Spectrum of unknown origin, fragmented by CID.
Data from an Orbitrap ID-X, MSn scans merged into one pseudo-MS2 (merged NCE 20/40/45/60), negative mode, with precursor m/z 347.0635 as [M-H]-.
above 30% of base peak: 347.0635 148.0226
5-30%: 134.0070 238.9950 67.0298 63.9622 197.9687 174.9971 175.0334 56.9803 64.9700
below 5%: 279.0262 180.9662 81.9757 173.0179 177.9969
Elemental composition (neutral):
C15H16N4O2S2
What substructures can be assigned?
sulfonamide, pyridine, thiophene, pyrazole
SMILES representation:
O=S(=O)(NC1CC(Cn2cccn2)C1)c1cnc2ccsc2c1
